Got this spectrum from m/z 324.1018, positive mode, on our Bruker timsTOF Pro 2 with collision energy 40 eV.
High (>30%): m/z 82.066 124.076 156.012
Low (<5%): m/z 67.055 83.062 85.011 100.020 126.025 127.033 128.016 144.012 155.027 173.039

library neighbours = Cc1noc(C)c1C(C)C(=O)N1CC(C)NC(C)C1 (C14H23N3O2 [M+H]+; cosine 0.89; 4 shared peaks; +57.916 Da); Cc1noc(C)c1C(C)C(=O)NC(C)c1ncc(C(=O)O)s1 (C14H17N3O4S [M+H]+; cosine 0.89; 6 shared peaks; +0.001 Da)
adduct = [M+H]+
neutral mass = 323.0940
formula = C14H17N3O4S
fragments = 156.012 C6H6NO2S+, 124.076 C7H10NO+, 82.066 C5H8N+
smiles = Cc1nc(CNC(=O)C(C)c2c(C)noc2C)sc1C(=O)O
name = 2-{[2-(3,5-dimethyl-1,2-oxazol-4-yl)propanamido]methyl}-4-methyl-1,3-thiazole-5-carboxylic acid
